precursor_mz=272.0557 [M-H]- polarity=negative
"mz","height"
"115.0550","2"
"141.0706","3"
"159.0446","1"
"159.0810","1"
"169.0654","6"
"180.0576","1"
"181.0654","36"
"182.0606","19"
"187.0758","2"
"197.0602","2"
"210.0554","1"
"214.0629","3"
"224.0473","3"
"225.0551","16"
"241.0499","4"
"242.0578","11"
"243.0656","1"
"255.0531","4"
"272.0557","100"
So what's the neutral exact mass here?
273.0637
Molecular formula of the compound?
C14H11NO5
Precursor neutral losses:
NO (nitric oxide) to 242.0578
Exam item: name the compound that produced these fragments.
Tolcapone
Proposed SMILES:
c1(O)c(O)cc(C(=O)c2ccc(C)cc2)cc1[N+](=O)[O-]
Instrument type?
Orbitrap ID-X, MSn scans merged into one pseudo-MS2
Collision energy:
stepped or merged NCE 20/40/45/60
